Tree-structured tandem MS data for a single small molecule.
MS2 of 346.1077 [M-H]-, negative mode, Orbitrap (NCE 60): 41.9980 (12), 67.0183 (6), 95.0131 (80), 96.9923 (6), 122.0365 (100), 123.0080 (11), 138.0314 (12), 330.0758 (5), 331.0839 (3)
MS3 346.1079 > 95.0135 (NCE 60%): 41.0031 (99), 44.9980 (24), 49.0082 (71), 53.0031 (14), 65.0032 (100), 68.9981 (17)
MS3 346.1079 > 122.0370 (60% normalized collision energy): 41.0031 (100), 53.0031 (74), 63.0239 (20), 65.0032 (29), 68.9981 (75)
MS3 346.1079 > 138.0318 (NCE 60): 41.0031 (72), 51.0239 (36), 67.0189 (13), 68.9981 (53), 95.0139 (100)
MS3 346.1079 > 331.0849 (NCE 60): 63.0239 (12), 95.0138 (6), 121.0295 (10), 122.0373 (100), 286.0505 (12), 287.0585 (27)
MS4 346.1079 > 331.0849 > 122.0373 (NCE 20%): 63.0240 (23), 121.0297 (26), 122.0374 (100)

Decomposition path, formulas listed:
C21H16NO4- -(C14H10NO2)-> C7H6O2-
C21H16NO4- -(CH3)-> C20H13NO4- -(C13H7NO2)-> C7H6O2-
{"formula": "C21H17NO4", "smiles": "COc1cc(OC)cc(C(=O)Nc2ccc3c(c2)oc2ccccc23)c1"}
